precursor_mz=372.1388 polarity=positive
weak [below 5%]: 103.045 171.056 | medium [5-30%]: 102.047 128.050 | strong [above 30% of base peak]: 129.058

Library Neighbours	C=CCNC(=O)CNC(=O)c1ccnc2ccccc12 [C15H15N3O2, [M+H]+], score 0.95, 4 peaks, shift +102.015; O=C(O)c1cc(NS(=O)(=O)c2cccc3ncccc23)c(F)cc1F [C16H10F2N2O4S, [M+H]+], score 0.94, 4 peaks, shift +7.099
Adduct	[M+H]+
Formula	C19H21N3O3S
Fragments	129.058 C9H7N+; 128.050 C9H6N+
Smiles	Cc1c(C2CCCCC2)noc1NS(=O)(=O)c1cccc2cnccc12
Instrument	Bruker timsTOF Pro 2
Collision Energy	60 eV
